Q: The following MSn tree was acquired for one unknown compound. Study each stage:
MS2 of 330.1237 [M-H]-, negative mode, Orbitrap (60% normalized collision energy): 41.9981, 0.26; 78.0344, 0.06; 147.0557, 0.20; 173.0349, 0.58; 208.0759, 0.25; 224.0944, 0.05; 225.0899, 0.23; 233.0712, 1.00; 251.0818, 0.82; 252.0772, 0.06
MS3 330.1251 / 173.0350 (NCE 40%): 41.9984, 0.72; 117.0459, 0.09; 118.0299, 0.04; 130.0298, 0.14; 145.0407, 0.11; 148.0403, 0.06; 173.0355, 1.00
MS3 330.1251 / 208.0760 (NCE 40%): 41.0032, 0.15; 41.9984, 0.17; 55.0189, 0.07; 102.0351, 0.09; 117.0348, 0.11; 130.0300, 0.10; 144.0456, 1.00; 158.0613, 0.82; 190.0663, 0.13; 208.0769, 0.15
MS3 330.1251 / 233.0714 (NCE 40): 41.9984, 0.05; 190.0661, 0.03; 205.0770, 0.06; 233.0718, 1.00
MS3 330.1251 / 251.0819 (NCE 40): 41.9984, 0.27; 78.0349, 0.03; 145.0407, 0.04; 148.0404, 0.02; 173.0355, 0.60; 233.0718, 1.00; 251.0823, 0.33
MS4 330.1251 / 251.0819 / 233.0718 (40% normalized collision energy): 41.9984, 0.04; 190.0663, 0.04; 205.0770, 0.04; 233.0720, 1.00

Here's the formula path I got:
C20H16N3O2-, minus C11H11N gives C9H5N2O2-
C20H16N3O2-, minus C6H6N2O gives C14H10NO-
C20H16N3O2-, minus C5H7NO gives C15H9N2O-
C20H16N3O2-, minus C5H5N gives C15H11N2O2-, minus H2O gives C15H9N2O-
1. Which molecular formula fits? C20H17N3O2
2. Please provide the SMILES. Cc1cc(NC(=O)c2ccncc2)ccc1NC(=O)c1ccccc1
